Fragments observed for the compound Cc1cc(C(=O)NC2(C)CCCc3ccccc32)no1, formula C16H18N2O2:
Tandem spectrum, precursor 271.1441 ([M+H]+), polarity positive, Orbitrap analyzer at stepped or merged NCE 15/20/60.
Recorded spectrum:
43.018:3 | 91.054:18 (C7H7+) | 97.064:2 (C6H9O+) | 105.070:10 (C8H9+) | 115.054:4 (C9H7+) | 116.062:4 (C9H8+) | 117.070:25 (C9H9+) | 127.050:33 (C5H7N2O2+) | 130.077:7 (C10H10+) | 143.085:4 (C11H11+) | 145.101:100 (C11H13+)
